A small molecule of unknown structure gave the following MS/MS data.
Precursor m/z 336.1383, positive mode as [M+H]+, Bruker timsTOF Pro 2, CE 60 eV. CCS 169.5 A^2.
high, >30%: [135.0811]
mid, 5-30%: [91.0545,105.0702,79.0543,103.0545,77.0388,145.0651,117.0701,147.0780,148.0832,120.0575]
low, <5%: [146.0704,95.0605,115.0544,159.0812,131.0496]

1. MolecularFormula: C16H21N3O3S
2. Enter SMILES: C1CCN(S(=O)(=O)c2cn(C)c(C)n2)c2cc(OC)ccc2C1
